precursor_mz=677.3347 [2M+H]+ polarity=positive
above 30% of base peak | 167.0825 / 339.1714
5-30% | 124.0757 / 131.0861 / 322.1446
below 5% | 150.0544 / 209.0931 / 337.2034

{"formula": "C20H22N2O3", "precursor_ion": "C40H45N4O6+", "smiles": "COc1ccc(C(N)=O)cc1NC(=O)CC1CCCc2ccccc21", "instrument": "Bruker timsTOF Pro 2", "collision_energy": "40 eV", "ccs": "260.8"}
